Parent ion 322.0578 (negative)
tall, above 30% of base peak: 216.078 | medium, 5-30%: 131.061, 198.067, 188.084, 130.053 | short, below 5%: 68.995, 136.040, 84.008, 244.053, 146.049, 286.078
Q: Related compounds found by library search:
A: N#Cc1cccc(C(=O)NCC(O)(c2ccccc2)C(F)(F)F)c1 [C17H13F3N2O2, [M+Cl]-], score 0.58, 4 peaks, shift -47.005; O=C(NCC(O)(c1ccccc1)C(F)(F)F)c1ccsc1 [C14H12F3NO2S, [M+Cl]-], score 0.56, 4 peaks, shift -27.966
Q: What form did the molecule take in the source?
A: [M+Cl]-
Q: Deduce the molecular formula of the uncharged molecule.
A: C12H12F3N3O2
Q: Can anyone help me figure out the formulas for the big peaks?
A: 216.078 C11H10N3O2-, 198.067 C11H8N3O-, 131.061 C8H7N2-, 130.053 C8H6N2-, 68.995 CF3-
Q: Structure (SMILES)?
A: Cc1c(C(=O)NCC(O)C(F)(F)F)ccc2cncn12
Q: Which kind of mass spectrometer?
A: Bruker timsTOF Pro 2
Q: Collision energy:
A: 40 eV
Q: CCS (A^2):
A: 222.6
